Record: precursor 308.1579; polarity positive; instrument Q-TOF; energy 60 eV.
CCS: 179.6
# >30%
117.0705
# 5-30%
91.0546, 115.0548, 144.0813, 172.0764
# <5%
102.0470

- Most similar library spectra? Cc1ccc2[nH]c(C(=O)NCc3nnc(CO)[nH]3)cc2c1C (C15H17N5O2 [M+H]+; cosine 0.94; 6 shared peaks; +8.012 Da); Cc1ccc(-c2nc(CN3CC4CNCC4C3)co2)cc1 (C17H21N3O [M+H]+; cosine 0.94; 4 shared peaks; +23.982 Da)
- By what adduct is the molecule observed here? [M+H]+
- Candidate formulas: C18H23ClFN (+1.0 ppm), C16H19F2N3O (+3.3 ppm), C11H19F6N3 (+7.5 ppm); 22 CHNOPSFCl formulas within 10 ppm
- Molecular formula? C16H19F2N3O
- Which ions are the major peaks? 172.0764 C11H10NO+, 144.0813 C10H10N+, 115.0548 C9H7+
- Which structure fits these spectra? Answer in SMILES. Cc1cc(C)c2cc(C(=O)N3CCNCC3C(F)F)[nH]c2c1
- Exam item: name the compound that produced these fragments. 2-[2-(difluoromethyl)piperazine-1-carbonyl]-4,6-dimethyl-1H-indole
